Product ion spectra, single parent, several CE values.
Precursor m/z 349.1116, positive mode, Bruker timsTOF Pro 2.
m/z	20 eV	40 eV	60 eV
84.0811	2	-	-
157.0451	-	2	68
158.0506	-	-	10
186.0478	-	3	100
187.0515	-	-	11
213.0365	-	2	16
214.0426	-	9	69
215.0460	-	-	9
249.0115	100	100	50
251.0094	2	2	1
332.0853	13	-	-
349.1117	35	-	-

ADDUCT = [M+H]+
FORMULA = C18H18ClFN2O2
SMILES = NC1CCN(C(=O)c2cc(Cl)ccc2Oc2ccc(F)cc2)CC1
